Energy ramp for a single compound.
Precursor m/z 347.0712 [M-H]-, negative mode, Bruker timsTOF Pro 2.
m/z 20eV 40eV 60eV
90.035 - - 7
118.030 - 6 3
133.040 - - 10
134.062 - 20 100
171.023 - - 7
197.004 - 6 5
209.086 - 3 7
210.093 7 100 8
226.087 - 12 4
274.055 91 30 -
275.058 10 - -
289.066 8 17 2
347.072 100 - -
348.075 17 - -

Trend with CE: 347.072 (C16H15N2O5S-) dominant early, 134.062 (C8H8NO-) dominant late.
1. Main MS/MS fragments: 289.066 C14H13N2O3S-; 274.055 C14H12NO3S-; 210.093 C14H12NO-; 134.062 C8H8NO-
2. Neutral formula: C16H16N2O5S
3. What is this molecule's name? 2-[3-(2-methylbenzamido)benzenesulfonamido]acetic acid
4. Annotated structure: Cc1ccccc1C(=O)Nc1cccc(S(=O)(=O)NCC(=O)O)c1
